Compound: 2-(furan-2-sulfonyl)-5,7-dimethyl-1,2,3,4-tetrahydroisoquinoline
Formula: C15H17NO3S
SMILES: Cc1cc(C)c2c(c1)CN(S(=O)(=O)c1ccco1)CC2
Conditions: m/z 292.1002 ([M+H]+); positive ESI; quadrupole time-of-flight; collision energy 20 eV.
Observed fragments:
LARGE (above 30% of base peak) | 133.1018 [C10H13+] 146.0970 [C10H12N+] 160.1127 [C11H14N+] 210.1286 228.1391
MEDIUM (5-30%) | 81.0343 130.9802 [C4H3O3S+] 199.1125 292.1009 [C15H18NO3S+]
Ion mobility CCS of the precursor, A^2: 163.8
